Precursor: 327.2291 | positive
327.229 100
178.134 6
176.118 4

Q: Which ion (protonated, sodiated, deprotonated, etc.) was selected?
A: [M+H]+
Q: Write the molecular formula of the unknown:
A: C18H26N6
Q: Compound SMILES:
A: CCc1c(C)nc(C)nc1N1CCN(c2nc(C)cc(C)n2)CC1
Q: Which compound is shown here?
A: 4-[4-(4,6-dimethylpyrimidin-2-yl)piperazin-1-yl]-5-ethyl-2,6-dimethylpyrimidine
Q: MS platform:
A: Orbitrap ID-X
Q: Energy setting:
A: 20% (normalized)
